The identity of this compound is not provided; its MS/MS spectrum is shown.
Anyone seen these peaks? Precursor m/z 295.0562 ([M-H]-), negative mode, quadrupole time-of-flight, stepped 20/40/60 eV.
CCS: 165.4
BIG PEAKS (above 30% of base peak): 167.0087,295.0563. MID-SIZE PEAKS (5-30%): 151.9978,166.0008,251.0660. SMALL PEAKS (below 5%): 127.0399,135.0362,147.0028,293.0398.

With [M-H]- as the ion type, we get M = 295.0562 + 1.0073 = 296.0635.
Taking C13H13FN2O3S from the 60 candidates at 10 ppm (+1.3 ppm error, RDBE 8).
Product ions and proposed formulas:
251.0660 C12H12FN2OS-, loss of carbon dioxide (CO2)
167.0087 C7H4FN2S-, loss of C6H8O3
166.0008 C7H3FN2S-, loss of C6H9O3
151.9978 C7H3FNS-, loss of C6H9NO3
Likely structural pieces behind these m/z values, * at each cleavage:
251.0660 *C1CC(O)C(Nc2nc3cccc(F)c3s2)C1
167.0087 *Nc1nc2cccc(F)c2s1
166.0008 *Nc1nc2cccc(F)c2s1
151.9978 *c1nc2cccc(F)c2s1
Taken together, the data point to O=C(O)C1CC(O)C(Nc2nc3cccc(F)c3s2)C1 (C13H13FN2O3S).
